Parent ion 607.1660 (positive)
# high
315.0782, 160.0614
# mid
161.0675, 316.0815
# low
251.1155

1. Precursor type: [2M+Na]+
2. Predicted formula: C14H16N2O3S
3. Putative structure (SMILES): COc1ccc(C)nc1NS(=O)(=O)Cc1ccccc1
4. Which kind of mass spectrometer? Bruker timsTOF Pro 2
5. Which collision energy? 40 eV
6. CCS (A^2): 226.6
